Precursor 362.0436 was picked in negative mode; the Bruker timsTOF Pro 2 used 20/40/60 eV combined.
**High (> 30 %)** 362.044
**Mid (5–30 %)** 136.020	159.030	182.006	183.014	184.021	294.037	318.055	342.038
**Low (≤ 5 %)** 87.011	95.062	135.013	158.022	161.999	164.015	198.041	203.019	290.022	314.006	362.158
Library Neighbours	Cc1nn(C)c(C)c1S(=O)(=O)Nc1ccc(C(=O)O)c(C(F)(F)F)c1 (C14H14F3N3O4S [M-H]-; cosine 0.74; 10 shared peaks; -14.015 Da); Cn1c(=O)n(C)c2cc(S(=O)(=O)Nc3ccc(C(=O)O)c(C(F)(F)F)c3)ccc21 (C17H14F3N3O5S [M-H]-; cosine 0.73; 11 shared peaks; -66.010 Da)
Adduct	[M-H]-
Formula	C13H12F3N3O4S
Neutral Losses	FH (hydrogen fluoride) to 342.038, CO2 (carbon dioxide) to 318.055
Smiles	CCn1cc(S(=O)(=O)Nc2ccc(C(=O)O)c(C(F)(F)F)c2)cn1
